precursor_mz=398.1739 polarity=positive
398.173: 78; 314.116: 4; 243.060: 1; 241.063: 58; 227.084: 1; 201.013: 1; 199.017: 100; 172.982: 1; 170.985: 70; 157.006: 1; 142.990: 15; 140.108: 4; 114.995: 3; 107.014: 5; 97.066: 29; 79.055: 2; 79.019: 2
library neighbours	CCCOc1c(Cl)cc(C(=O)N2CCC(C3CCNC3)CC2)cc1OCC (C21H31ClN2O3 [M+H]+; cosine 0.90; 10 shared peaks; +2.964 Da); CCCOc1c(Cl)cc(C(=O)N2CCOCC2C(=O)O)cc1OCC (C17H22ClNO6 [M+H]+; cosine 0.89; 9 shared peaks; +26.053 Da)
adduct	[M+H]+
formula	C20H28ClNO5
name	4-(3-chloro-5-ethoxy-4-propoxybenzoyl)-1,8-dioxa-4-azaspiro[5.5]undecane
smiles	CCCOc1c(Cl)cc(C(=O)N2CCOC3(CCCOC3)C2)cc1OCC
instrument	Bruker timsTOF Pro 2
collision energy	20/40/60 eV combined
ccs	197.3
